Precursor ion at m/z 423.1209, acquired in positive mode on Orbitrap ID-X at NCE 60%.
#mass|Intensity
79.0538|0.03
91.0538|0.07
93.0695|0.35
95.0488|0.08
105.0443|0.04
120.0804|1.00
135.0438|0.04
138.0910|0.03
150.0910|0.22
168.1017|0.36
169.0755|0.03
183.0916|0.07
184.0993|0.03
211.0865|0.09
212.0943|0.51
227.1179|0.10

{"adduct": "[M+H]+", "formula": "C22H19ClN4O3", "smiles": "Cc1c(Cn2cccc(-c3nc(-c4ccccc4Cl)no3)c2=O)ncc(C)c1OC"}
